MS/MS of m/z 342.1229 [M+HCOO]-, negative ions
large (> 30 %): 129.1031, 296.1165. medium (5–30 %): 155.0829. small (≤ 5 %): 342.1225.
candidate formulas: C14H20ClN3O2 (+1.0 ppm), C10H21FN3O4P (-2.3 ppm), C12H16F5N3 (-5.9 ppm), C7H14F3N9O (-8.9 ppm); 27 CHNOPSFCl formulas within 10 ppm
formula: C14H20ClN3O2
precursor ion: C15H21ClN3O4-
smiles: CC(C)C(=O)NCCNC(=O)NCc1ccccc1Cl
instrument: Bruker timsTOF Pro 2
collision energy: 20 eV
ccs: 183.7
